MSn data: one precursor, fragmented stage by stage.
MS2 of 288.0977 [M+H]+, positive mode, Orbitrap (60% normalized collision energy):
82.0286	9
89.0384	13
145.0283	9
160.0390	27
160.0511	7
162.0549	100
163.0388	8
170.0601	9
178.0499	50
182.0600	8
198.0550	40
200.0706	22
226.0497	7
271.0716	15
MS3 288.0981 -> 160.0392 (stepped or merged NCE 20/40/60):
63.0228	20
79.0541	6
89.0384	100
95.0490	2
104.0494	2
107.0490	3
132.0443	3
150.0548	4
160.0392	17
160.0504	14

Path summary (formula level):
C14H14N3O4+ -(C5H8N2O2)-> C9H6NO2+
So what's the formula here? C14H13N3O4. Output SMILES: NCc1cccc2c1C(=O)N(C1CCC(=O)NC1=O)C2=O.
